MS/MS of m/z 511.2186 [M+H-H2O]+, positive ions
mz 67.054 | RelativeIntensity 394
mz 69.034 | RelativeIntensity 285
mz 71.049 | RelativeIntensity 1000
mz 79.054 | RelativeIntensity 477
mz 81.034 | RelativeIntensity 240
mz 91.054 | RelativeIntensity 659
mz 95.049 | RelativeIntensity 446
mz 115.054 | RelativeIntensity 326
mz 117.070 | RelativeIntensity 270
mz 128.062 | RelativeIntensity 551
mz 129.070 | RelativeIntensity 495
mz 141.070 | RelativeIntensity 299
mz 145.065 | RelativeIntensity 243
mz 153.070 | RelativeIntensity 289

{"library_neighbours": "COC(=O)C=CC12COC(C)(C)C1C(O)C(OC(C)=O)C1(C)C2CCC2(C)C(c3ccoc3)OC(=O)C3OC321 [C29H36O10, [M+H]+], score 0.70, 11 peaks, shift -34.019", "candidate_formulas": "C27H42ClO4PS (-2.1 ppm), C25H36O12 (+2.3 ppm), C31H38Cl2O3 (+4.0 ppm); 192 CHNOPSFCl formulas within 5 ppm", "formula": "C25H36O12", "precursor_ion": "C25H35O11+", "fragments": "128.062 C10H8+; 91.054 C7H7+; 71.049 C4H7O+", "name": "Coreoside b", "smiles": "C(CC=CC#CC#CC=CCO)C(CCO)OC1OC(CO)C(O)C(O)C1OC1OCC(O)C(O)C1O", "instrument": "Orbitrap ID-X", "collision_energy": "60% (normalized)"}
